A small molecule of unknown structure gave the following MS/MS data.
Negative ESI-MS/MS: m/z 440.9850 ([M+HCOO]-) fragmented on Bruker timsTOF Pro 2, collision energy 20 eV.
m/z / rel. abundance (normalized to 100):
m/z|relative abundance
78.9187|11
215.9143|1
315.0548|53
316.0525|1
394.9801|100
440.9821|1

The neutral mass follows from [M+HCOO]- as 440.9850 - 44.9982 = 395.9868 Da.
The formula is C12H12BrF3N4OS (+0.2 ppm, RDBE 7).
Reading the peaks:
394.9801 C12H11BrF3N4OS-, loss of formic acid from the adduct (CH2O2)
315.0548 C12H10F3N4OS-, loss of CH3BrO2
78.9187 Br-, loss of C13H13F3N4O3S; bromide
Confirmed: Cn1ncc(C(F)(F)F)c1CNC(=O)NCc1ccc(Br)s1 (C12H12BrF3N4OS).
